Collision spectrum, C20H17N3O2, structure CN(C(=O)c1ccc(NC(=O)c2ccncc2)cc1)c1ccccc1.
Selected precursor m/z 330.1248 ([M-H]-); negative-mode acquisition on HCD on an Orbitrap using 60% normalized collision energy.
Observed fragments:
(41.998,394) CNO-, (92.050,175) C6H6N-, (93.034,167), (106.066,179) C7H8N-, (122.024,634), (157.040,152) C9H5N2O-, (196.063,999) C12H8N2O-, (222.067,114) C13H8N3O-, (236.083,86) C14H10N3O-.
